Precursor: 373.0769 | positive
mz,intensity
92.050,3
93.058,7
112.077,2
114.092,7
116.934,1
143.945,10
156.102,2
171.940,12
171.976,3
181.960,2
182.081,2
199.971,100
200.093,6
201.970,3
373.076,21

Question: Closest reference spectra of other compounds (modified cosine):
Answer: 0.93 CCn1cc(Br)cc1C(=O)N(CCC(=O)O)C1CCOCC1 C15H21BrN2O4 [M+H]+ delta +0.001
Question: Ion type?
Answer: [M+H]+
Question: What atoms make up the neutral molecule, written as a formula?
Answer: C15H21BrN2O4
Question: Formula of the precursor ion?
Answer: C15H22BrN2O4+
Question: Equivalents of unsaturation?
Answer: 6
Question: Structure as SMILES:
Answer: CCn1cc(Br)cc1C(=O)N(CCC(=O)O)CC1CCCO1
Question: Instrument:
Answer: Bruker timsTOF Pro 2
Question: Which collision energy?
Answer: 20/40/60 eV combined
Question: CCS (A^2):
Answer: 177.3
